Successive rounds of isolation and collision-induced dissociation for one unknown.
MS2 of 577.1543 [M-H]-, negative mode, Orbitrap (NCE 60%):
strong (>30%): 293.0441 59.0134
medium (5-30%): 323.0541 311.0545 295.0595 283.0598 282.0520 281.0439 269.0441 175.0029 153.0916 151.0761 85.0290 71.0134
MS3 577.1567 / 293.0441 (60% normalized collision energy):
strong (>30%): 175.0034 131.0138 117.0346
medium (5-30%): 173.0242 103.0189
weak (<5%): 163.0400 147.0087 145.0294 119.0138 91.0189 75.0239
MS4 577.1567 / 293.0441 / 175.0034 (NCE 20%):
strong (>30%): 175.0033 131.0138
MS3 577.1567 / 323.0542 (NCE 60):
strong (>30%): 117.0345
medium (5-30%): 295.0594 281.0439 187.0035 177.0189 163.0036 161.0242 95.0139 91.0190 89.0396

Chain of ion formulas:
C27H29O14-, minus C10H20O9 gives C17H9O5-, minus C8H6O gives C9H3O4-
C27H29O14-, minus C9H18O8 gives C18H11O6-
{"formula": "C27H30O14", "np_class": "Shikimates and Phenylpropanoids > Flavonoids > Flavones", "name": "isovitexin 2''-O-rhamnoside", "smiles": "CC1OC(OC2C(c3c(O)cc4oc(-c5ccc(O)cc5)cc(=O)c4c3O)OC(CO)C(O)C2O)C(O)C(O)C1O"}
